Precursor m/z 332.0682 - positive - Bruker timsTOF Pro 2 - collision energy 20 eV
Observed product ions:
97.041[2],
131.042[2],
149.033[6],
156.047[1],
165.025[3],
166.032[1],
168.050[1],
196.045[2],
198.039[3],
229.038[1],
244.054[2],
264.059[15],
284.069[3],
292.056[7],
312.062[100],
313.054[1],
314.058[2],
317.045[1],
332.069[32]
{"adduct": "[M+H]+", "neutral_mass": "331.0602", "formula": "C13H12F3N3O2S", "smiles": "CS(=O)c1cccc(NC(=O)Cn2ccc(C(F)(F)F)n2)c1", "name": "N-(3-methanesulfinylphenyl)-2-[3-(trifluoromethyl)-1H-pyrazol-1-yl]acetamide"}
